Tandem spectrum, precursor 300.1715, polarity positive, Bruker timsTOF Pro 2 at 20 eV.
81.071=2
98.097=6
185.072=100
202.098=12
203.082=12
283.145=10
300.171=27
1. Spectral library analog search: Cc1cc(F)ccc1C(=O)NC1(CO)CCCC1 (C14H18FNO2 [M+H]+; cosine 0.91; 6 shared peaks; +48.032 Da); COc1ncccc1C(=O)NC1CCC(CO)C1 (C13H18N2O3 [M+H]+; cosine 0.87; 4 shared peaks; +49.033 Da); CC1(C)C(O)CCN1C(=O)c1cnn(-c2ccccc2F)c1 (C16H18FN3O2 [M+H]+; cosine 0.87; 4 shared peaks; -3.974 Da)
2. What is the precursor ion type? [M+H]+
3. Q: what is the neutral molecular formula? C17H21N3O2
4. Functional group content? amide, alcohol, benzene ring, pyrazole
5. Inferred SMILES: Cc1c(C(=O)NC2(CO)CCCC2)cnn1-c1ccccc1
6. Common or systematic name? N-[1-(hydroxymethyl)cyclopentyl]-5-methyl-1-phenyl-1H-pyrazole-4-carboxamide
